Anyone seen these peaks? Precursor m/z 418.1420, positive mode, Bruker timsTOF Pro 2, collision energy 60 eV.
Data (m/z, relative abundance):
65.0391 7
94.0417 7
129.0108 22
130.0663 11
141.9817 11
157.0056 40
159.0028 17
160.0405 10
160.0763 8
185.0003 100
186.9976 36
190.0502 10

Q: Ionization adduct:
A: [M+H]+
Q: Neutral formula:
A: C22H24ClNO5
Q: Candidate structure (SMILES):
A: COC(=O)c1cccc2c1CCCN2C(=O)c1cc(Cl)c(OC(C)C)c(OC)c1
Q: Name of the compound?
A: methyl 1-[3-chloro-5-methoxy-4-(propan-2-yloxy)benzoyl]-1,2,3,4-tetrahydroquinoline-5-carboxylate
